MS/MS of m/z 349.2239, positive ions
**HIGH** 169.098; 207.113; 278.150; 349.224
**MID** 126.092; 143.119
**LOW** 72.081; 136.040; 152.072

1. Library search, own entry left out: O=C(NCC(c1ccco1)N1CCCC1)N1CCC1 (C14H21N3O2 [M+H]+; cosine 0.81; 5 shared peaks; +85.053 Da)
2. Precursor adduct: [M+H]+
3. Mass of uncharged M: 348.2161
4. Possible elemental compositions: C18H28N4O3 (+1.4 ppm), C17H33ClN2O3 (-3.9 ppm), C18H28F4N2 (-6.4 ppm), C14H24N10O (+9.1 ppm); 21 CHNOPSFCl formulas within 10 ppm
5. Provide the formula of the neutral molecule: C18H28N4O3
6. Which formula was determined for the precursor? C18H29N4O3+
7. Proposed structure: NC(=O)CC1CCN(C(=O)NCC(c2ccco2)N2CCCC2)CC1
8. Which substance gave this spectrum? 4-(carbamoylmethyl)-N-[2-(furan-2-yl)-2-(pyrrolidin-1-yl)ethyl]piperidine-1-carboxamide
9. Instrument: Bruker timsTOF Pro 2
10. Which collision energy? 20 eV
11. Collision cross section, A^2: 181.3
